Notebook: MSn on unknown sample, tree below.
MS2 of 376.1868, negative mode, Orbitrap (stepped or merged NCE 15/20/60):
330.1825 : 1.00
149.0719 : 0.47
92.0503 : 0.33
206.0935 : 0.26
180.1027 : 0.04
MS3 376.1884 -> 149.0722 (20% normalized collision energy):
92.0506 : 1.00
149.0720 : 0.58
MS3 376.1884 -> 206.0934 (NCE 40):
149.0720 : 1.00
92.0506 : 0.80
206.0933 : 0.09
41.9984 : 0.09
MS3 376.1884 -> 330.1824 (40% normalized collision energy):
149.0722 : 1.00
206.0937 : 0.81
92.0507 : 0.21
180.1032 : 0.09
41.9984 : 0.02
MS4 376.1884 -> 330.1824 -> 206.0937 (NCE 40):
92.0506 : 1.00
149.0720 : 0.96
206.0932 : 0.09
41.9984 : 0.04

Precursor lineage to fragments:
C19H26N3O5- -(C11H17NO4)-> C8H9N2O-
C19H26N3O5- -(C9H14O3)-> C10H12N3O2-
C19H26N3O5- -(CH2O2)-> C18H24N3O3- -(C8H12O)-> C10H12N3O2-
{"adduct": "[M+HCOO]-", "formula": "C18H25N3O3", "smiles": "CNC(=O)c1ccc(NC(=O)CNC(=O)CCC2CCCC2)cc1"}
